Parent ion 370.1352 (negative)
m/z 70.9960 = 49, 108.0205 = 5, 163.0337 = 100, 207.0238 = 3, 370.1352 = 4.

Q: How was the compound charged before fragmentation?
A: [M-H]-
Q: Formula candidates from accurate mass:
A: C18H18F5N3 (+1.0 ppm), C18H21N5O2S (+2.4 ppm), C14H26FNO7S (+2.9 ppm); 37 CHNOPSFCl formulas within 5 ppm
Q: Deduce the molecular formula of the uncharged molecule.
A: C18H21N5O2S
Q: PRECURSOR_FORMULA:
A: C18H20N5O2S-
Q: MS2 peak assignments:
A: 163.0337 C8H7N2S-, 108.0205 C4H2N3O-
Q: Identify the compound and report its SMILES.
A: Cc1nc(-n2cccc2)sc1C(=O)Nc1cnn(CC2CCCCO2)c1
Q: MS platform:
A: Orbitrap ID-X
Q: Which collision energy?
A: NCE 30%
